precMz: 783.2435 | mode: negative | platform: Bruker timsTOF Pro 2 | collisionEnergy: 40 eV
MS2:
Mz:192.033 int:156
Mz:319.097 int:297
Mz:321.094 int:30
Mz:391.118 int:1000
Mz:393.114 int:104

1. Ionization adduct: [2M-H]-
2. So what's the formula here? C18H21ClN4O4
3. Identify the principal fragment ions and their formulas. 391.118 C18H20ClN4O4-; 319.097 C15H16ClN4O2-; 192.033 C9H7ClN3-
4. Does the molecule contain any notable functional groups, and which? carboxylic acid; amide; benzene ring; aryl chloride
5. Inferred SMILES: Clc1ccc(-n2nc(C(=O)N(CCC(=O)O)C3CCOCC3)nc2C)cc1
